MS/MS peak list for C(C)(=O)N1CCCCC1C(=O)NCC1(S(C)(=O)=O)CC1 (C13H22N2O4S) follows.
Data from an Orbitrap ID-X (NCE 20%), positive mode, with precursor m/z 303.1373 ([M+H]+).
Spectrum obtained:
154.0862=1.00 (C8H12NO2+)
126.0912=0.44 (C7H12NO+)
84.0806=0.07 (C5H10N+)
